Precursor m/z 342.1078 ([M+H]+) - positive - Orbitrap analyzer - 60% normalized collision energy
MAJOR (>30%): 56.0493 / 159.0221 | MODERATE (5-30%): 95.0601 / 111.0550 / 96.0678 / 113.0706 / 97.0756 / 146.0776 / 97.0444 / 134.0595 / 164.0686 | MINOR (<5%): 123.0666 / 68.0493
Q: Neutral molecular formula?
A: C12H18F3N3O3S
Q: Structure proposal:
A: FC(F)(F)C1(O)CCCN(S(=O)(=O)c2cnn(C)c2C)CC1
